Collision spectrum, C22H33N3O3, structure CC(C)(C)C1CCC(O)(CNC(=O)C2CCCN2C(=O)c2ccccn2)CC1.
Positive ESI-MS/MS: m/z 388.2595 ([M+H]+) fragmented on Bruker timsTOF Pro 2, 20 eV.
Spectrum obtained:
388.2597   2 = C22H34N3O3+; 370.2499   22 = C22H32N3O2+; 203.0821   100 = C11H11N2O2+; 175.0874   43 = C10H11N2O+
CCS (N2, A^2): 201.7
